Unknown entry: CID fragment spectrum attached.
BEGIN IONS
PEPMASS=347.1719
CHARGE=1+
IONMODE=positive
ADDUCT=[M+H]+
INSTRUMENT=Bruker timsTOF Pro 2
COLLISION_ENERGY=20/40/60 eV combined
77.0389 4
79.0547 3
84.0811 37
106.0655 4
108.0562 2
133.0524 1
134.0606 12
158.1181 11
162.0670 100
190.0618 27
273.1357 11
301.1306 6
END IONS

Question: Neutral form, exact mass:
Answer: 346.1641
Question: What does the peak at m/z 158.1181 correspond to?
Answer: C8H16NO2+
Question: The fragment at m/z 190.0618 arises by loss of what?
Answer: C8H15NO2
Question: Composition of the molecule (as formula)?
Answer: C17H22N4O4
Question: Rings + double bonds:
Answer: 9
Question: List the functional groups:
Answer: ester; amide; pyrazole; pyrimidine
Question: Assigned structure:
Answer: CCOC(=O)C1(NC(=O)Cc2c(C)[nH]c3ccnn3c2=O)CCCC1
Question: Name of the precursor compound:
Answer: ethyl 1-(2-{5-methyl-7-oxo-4H,7H-pyrazolo[1,5-a]pyrimidin-6-yl}acetamido)cyclopentane-1-carboxylate
